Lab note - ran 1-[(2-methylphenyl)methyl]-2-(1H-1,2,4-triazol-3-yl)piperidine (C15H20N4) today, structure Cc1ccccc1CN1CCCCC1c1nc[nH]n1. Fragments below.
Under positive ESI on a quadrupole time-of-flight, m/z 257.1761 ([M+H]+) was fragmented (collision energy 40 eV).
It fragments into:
- LOW ABUNDANCE: 84.081 [C5H10N+]	151.098 [C7H11N4+]	188.144 [C13H18N+]
- LESS ABUNDANT: 77.039 [C6H5+]	79.055 [C6H7+]	103.055 [C8H7+]
- ABUNDANT: 105.070 [C8H9+]
CCS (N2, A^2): 159.2
